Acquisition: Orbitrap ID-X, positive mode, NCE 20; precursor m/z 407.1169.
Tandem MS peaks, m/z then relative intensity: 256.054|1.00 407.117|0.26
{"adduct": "[M+H]+", "neutral_mass": "406.1100", "candidate_formulas": "C21H18N4O3S (-0.8 ppm), C14H23F4N2O3PS (-1.7 ppm), C15H23ClF4N2O2S (-2.1 ppm), C13H17ClF2N8O3 (+3.9 ppm); 96 CHNOPSFCl formulas within 5 ppm", "formula": "C21H18N4O3S", "smiles": "Cc1cc2nnc(SCC(=O)Nc3ccc4c(c3)OCCO4)n2c2ccccc12"}
